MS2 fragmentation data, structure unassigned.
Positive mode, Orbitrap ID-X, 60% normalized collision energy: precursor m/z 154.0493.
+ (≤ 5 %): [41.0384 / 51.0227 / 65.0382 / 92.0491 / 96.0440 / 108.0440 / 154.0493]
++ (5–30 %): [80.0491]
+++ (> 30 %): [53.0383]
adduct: [M+H]+
formula: C7H7NO3
smiles: O=C(O)c1coc(C2CC2)n1
